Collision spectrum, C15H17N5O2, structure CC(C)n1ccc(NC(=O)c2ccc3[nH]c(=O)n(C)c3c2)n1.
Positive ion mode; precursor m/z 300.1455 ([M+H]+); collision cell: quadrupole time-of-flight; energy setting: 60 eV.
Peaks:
Intense (above 30% of base peak): [92.0499 119.0608 147.0557]
Moderate (5-30%): [110.0354 149.0710 159.0558 175.0508]
Faint (below 5%): [65.0392 82.0405 84.0562 107.0607 118.0532 134.0481 173.0588 240.0880]
Ion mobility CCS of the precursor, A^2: 176.9
